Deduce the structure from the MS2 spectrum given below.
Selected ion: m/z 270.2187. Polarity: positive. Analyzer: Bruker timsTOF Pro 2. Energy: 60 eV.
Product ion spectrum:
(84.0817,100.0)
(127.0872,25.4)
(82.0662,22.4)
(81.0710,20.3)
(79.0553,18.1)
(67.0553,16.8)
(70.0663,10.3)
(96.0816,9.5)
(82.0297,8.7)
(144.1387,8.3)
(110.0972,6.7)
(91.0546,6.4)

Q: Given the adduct [M+H]+, what is the neutral mass? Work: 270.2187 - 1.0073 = 269.2114 Da.
Searched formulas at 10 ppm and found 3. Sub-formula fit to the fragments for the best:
C14H27N3O2 +4.1 ppm, 97%
C9H25F2N7 -9.4 ppm, 3%
C7H24FN9O +9.8 ppm, 10%
Top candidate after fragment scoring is C14H27N3O2 at +4.1 ppm with RDBE 3.
The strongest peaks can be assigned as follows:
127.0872 C6H11N2O+, loss of C8H17NO
84.0817 C5H10N+, loss of C9H18N2O2
82.0662 C5H8N+, loss of C9H20N2O2
81.0710 C6H9+, loss of C8H19N3O2
79.0553 C6H7+, loss of C8H21N3O2
70.0663 C4H8N+, loss of C10H20N2O2; pyrrolinium (proline/pyrrolidine immonium)
67.0553 C5H7+, loss of C9H21N3O2
So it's O=C(NCC1CCCN1)N1CCCC(CCO)CC1, which fits C14H27N3O2.
